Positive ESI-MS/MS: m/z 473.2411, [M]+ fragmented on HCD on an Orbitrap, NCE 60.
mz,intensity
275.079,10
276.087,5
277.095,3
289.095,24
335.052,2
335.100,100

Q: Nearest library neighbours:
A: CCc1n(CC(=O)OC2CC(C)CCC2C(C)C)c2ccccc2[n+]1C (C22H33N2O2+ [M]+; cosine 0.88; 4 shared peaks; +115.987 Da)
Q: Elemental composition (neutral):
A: C27H32F3N2O2+
Q: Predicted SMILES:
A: CC1CCC(C(C)C)C(OC(=O)Cn2c(-c3cccc(C(F)(F)F)c3)[n+](C)c3ccccc32)C1
